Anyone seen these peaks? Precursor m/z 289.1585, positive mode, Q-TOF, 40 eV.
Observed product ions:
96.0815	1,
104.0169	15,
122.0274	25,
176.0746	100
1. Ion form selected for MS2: [M+H]+
2. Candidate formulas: C13H24N2O3S (+1.6 ppm), C15H25ClO3 (+6.9 ppm), C11H21FN6S (-7.0 ppm), C15H22F2O3 (-8.6 ppm); 18 CHNOPSFCl formulas within 10 ppm
3. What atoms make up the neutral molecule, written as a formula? C13H24N2O3S
4. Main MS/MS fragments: 176.0746 C7H14NO2S+, 122.0274 C3H8NO2S+, 104.0169 C3H6NOS+
5. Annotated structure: CC1CCS(=O)(=O)CCN1CC(=O)NCC1CCC1
6. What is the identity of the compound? N-(cyclobutylmethyl)-2-(5-methyl-1,1-dioxo-1lambda6,4-thiazepan-4-yl)acetamide
